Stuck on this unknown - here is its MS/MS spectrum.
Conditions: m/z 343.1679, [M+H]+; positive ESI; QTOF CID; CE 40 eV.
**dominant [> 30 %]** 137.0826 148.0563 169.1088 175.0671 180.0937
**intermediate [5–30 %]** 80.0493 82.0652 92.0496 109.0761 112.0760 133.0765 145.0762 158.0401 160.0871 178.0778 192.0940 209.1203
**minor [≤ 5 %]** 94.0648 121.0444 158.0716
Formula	C17H19FN6O
Smiles	COC1CN(Cc2c[nH]nc2-c2ccc(F)cc2)CC1c1c[nH]nn1
